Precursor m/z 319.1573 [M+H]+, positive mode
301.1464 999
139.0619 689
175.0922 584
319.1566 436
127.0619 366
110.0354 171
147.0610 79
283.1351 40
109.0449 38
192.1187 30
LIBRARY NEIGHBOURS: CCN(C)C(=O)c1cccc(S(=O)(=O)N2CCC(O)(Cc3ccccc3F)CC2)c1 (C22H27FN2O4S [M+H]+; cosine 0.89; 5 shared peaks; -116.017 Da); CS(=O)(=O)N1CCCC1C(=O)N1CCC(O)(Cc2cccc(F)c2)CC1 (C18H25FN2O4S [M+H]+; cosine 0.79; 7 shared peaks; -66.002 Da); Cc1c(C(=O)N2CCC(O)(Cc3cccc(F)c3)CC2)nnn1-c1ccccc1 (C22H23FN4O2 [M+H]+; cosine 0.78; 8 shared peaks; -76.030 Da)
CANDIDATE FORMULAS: C13H20F2N4O3 (-1.0 ppm), C16H19FN4O2 (+2.6 ppm), C13H23ClF4N2 (+4.5 ppm); 36 CHNOPSFCl formulas within 10 ppm
FORMULA: C16H19FN4O2
FRAGMENTS: 301.1464 C16H18FN4O+; 175.0922 C12H12F+; 139.0619 C5H7N4O+
NEUTRAL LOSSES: H2O (water) to 301.1464
DIAGNOSTIC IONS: 109.0449 = fluorobenzyl
SMILES: Cn1cnc(C(=O)N2CCC(O)(Cc3cccc(F)c3)CC2)n1
NAME: 4-[(3-fluorophenyl)methyl]-1-(1-methyl-1H-1,2,4-triazole-3-carbonyl)piperidin-4-ol
INSTRUMENT: Bruker timsTOF Pro 2
COLLISION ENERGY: 20 eV
CCS: 175.2
